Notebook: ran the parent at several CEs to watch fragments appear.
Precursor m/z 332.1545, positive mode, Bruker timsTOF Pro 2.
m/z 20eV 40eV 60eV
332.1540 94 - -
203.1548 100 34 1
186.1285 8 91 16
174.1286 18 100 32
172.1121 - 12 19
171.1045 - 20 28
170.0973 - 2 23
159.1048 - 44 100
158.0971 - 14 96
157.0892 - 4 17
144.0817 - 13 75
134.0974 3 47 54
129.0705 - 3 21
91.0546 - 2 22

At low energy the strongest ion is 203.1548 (C13H19N2+), but at high energy 159.1048 (C11H13N+) outgrows it.
Adduct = [M+H]+
Formula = C16H21N5OS
Smiles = CN(C)c1cccc(C2CCCN2CC(=O)Nc2nncs2)c1
